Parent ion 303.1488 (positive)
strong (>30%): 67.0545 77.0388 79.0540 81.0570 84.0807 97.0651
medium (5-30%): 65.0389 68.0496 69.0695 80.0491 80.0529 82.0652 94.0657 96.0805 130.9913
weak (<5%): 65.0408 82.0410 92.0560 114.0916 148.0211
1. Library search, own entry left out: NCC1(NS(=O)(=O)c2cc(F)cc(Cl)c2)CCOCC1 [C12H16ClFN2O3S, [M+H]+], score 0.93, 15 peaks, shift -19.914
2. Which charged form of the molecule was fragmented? [M+H]+
3. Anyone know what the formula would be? C12H22N4O3S
4. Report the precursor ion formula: C12H23N4O3S+
5. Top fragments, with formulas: 97.0651 C6H9O+; 81.0570 C5H7N+; 79.0540 C6H7+; 77.0388 C6H5+; 67.0545 C5H7+
6. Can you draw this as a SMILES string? CC(C)n1cc(S(=O)(=O)NC2(CN)CCOCC2)cn1
7. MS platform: Bruker timsTOF Pro 2
8. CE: 60 eV
9. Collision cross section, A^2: 174.5
